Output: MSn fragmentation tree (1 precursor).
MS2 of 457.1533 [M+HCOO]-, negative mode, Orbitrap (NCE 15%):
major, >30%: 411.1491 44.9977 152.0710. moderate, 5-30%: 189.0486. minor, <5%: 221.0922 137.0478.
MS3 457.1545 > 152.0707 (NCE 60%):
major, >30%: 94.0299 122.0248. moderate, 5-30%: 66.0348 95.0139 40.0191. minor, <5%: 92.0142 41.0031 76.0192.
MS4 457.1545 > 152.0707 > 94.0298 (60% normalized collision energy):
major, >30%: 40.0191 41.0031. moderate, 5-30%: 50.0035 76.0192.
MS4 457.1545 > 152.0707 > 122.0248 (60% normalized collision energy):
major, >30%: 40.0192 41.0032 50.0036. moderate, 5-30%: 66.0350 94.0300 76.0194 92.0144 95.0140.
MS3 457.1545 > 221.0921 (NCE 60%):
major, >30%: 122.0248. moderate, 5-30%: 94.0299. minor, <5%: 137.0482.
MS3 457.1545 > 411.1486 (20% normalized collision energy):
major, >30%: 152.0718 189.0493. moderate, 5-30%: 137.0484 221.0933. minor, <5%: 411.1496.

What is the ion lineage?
C22H25N4O5S- -(C14H15N3O3S)-> C8H10NO2- -(C3H6O)-> C5H4NO-
C22H25N4O5S- -(C14H15N3O3S)-> C8H10NO2- -(C2H6)-> C6H4NO2-
C22H25N4O5S- -(C11H12N2O2S)-> C11H13N2O3-
C22H25N4O5S- -(CH2O2)-> C21H23N4O3S-
{"formula": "C21H24N4O3S", "smiles": "COc1cccc(NC(=O)NCCn2nc(-c3ccsc3)cc2C2CC2)c1OC"}
